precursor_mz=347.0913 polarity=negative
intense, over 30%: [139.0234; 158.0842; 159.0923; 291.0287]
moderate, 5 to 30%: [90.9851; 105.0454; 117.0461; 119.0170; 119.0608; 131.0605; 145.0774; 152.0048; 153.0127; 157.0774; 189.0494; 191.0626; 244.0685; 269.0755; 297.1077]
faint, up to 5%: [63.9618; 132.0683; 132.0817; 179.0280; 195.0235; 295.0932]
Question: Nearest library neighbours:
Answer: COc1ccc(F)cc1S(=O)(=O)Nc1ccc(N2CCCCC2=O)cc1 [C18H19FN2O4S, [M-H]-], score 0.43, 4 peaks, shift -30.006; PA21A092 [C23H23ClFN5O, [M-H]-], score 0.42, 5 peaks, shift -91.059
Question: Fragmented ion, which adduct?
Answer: [M-H]-
Question: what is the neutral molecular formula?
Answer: C14H21FN2O3S2
Question: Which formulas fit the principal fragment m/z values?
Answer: 291.0287 C10H12FN2O3S2-; 153.0127 C6H5N2OS-; 152.0048 C6H4N2OS-; 139.0234 C4H8FO2S-; 119.0170 C4H7O2S-
Question: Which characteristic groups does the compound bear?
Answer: aniline nitrogen, sulfonamide, benzene ring
Question: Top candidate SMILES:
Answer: O=S(=O)(CCCCF)Nc1ccc(N=S2(=O)CCCC2)cc1
Question: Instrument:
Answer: Bruker timsTOF Pro 2
Question: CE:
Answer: 40 eV
Question: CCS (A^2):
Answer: 196.6
